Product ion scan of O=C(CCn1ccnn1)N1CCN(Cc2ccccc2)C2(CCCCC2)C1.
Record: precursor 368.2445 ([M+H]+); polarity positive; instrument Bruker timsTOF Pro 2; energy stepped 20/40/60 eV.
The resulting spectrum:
91.055:56;95.086:14;98.061:18;188.108:23;192.139:72;209.166:7
299.213:29;368.246:100
